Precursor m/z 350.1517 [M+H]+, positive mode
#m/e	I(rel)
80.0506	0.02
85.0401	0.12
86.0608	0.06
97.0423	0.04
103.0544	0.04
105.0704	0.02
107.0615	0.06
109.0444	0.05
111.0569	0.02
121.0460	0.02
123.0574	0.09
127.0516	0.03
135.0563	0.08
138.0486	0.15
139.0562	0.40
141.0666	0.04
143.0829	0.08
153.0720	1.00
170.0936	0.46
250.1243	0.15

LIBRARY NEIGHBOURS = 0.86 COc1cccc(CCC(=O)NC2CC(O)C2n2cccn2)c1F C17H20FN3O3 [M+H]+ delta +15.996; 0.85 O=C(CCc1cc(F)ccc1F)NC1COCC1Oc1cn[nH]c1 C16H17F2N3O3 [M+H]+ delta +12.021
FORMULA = C17H20FN3O4
FRAGMENTS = 250.1243 C14H17FNO2+; 153.0720 C9H10FO+; 143.0829 C6H11N2O2+; 139.0562 C8H8FO+; 85.0401 C3H5N2O+
GROUPS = amide; methoxy; benzene ring; pyrazole; aryl fluoride
SMILES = COc1cccc(CCC(=O)NC2COCC2Oc2cn[nH]c2)c1F
INSTRUMENT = Bruker timsTOF Pro 2
COLLISION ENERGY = 40 eV
CCS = 172.8
